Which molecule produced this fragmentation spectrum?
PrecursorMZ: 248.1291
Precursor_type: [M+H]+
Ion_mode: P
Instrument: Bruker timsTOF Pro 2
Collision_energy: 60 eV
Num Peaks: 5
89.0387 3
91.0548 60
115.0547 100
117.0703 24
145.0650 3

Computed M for [M+H]+: 248.1291 - 1.0073 = 247.1218
Of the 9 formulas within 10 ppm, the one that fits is C14H17NO3 (+4.0 ppm, RDBE 7).
Fragment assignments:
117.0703 C9H9+, loss of C5H9NO3
115.0547 C9H7+, loss of C5H11NO3
91.0548 C7H7+, loss of C7H11NO3; benzyl/tropylium
Putative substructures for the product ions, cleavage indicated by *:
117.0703 *c1cccc2c1CCC2
115.0547 *c1cccc2c1CCC2
Output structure CC(CNC(=O)c1cccc2c1CCC2)C(=O)O, formula C14H17NO3.
